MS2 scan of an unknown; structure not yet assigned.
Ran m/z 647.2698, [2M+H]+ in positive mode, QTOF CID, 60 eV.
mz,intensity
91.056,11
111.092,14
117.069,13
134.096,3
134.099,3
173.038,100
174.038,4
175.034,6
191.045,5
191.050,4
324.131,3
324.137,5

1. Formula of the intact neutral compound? C15H21N3O3S
2. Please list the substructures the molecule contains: alcohol, sulfonamide, benzene ring, pyrazole
3. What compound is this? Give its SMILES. Cc1nn(C)c(C)c1S(=O)(=O)NCC(O)Cc1ccccc1
